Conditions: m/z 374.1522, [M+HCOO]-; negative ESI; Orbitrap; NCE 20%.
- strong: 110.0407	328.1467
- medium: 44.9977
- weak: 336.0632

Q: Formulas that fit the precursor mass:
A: C18H20FN3O2 (+0.1 ppm), C15H24ClF4N (+2.0 ppm), C13H23F4N3S (-2.7 ppm), C16H25FNO3P (-4.9 ppm); 21 CHNOPSFCl formulas within 5 ppm
Q: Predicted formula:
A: C18H20FN3O2
Q: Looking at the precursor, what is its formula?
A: C19H21FN3O4-
Q: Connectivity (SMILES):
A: COc1ccccc1N1CCC(NC(=O)Nc2cccc(F)c2)C1
